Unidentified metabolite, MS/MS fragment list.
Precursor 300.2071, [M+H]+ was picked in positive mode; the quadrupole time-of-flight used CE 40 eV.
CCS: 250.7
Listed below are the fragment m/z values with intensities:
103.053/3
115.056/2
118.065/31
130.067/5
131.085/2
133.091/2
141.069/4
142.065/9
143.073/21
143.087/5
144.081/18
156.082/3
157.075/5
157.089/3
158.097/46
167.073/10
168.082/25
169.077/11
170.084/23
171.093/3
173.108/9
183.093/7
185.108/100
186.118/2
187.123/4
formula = C18H25N3O
smiles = CCOC1CC(NCc2c(C)nn(-c3ccccc3)c2C)C1
name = (1r,3r)-N-[(3,5-dimethyl-1-phenyl-1H-pyrazol-4-yl)methyl]-3-ethoxycyclobutan-1-amine
